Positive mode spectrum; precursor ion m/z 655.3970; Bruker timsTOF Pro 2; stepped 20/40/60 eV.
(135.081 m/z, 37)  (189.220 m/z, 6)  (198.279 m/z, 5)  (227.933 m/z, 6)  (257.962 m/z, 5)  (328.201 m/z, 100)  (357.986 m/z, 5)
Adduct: [2M+H]+
Neutral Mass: 327.1947
Formula: C19H25N3O2
Precursor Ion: C38H51N6O4+
Fragments: 328.201 C19H26N3O2+; 135.081 C9H11O+
Smiles: CCOc1ccccc1CN(C)C(=O)c1cn(C)nc1C1CCC1
